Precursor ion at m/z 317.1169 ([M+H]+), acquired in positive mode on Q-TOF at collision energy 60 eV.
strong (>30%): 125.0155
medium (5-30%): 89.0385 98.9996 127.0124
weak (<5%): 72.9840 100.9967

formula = C16H17ClN4O
smiles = c1cc(Cl)ccc1Cn1cnc(NC(=O)C2CC2C2CC2)n1
